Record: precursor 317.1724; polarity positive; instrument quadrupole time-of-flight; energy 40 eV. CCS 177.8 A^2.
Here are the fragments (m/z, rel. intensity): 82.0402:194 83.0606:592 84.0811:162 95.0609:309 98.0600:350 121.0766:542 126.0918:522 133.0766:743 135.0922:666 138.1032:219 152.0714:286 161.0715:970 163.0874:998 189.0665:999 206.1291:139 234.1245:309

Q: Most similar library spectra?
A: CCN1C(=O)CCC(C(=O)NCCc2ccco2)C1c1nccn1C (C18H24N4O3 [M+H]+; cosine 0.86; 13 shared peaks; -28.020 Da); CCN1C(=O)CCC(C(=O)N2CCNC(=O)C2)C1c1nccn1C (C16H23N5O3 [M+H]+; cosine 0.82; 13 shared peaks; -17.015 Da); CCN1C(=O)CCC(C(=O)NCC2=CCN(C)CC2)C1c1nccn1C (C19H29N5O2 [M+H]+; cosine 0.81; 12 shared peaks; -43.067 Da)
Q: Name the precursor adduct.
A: [M+H]+
Q: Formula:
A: C15H20N6O2
Q: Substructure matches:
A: amide; lactam; imidazole; pyrazole
Q: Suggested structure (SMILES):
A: CCN1C(=O)CCC(C(=O)Nc2cn[nH]c2)C1c1nccn1C
Q: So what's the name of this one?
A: (2S,3S)-1-ethyl-2-(1-methyl-1H-imidazol-2-yl)-6-oxo-N-(1H-pyrazol-4-yl)piperidine-3-carboxamide
